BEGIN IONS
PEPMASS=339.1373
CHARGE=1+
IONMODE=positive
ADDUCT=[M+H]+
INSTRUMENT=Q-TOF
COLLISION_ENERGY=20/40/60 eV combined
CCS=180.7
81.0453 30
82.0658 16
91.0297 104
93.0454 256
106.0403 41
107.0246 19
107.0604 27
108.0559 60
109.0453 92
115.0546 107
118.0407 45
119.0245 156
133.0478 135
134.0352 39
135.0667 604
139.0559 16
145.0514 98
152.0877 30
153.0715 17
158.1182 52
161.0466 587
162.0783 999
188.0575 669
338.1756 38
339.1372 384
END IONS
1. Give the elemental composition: C17H15FN6O
2. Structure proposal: O=C(Nc1cccnc1-n1cncn1)NC1CC1c1ccc(F)cc1
